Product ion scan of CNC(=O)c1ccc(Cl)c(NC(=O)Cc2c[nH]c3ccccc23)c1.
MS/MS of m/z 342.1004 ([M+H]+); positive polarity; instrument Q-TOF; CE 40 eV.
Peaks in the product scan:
s over 30%: 130.065
m 5 to 30%: 117.068 220.100 275.081
w up to 5%: 77.039 192.079 219.091
Collision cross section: 198.3
